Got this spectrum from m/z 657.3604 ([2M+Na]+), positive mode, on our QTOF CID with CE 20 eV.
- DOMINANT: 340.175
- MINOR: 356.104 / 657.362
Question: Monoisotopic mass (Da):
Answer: 317.1852
Question: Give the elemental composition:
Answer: C16H23N5O2
